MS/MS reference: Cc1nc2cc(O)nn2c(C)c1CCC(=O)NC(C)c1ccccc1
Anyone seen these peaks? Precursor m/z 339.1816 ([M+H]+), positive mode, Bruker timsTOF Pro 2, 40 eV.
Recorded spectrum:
#Product m/z	I(rel)
77.0388	46
79.0543	59
103.0548	56
105.0701	999
124.0511	25
148.0866	29
176.0823	521
178.0617	40
190.0979	63
218.0927	155
235.1195	117
339.1808	30
Ion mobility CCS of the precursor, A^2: 176.5
